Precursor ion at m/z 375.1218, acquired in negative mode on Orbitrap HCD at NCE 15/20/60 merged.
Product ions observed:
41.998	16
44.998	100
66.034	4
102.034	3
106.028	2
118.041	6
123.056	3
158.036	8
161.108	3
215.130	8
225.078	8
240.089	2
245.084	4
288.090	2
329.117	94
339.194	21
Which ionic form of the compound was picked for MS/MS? [M+HCOO]-
Composition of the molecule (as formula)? C15H15FN6O2
Structure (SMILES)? C1(F)CC(c2nc(C)no2)N(C(=O)Cn2nnc3ccccc32)C1
